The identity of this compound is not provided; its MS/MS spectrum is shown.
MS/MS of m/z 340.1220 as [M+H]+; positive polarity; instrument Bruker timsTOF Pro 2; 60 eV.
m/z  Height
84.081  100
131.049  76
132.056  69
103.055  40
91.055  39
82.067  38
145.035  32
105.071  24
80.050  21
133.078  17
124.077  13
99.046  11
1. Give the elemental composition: C16H21NO5S
2. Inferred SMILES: CC1(C(=O)O)CCN(C(=O)C(Cc2ccccc2)S(C)(=O)=O)C1
